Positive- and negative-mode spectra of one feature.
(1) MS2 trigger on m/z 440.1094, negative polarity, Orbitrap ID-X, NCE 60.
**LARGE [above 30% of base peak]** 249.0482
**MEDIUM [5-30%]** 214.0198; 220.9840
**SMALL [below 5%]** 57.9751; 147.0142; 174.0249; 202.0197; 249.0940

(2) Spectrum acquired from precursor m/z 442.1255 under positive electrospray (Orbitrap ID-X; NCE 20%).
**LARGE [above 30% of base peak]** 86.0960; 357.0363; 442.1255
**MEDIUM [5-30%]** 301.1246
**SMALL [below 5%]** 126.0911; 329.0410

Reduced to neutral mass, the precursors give 441.1167 from 440.1094 as [M-H]-, 441.1182 from 442.1255 as [M+H]+.
FORMULA: C22H23N3O3S2
FRAGMENTS: from the [M+H]+ precursor, 357.0363 C17H13N2O3S2+; 126.0911 C7H12NO+; 86.0960 C5H12N+
SMILES: O=C(CSc1nc(-c2ccccc2)[nH]c1S(=O)(=O)c1ccccc1)N1CCCCC1
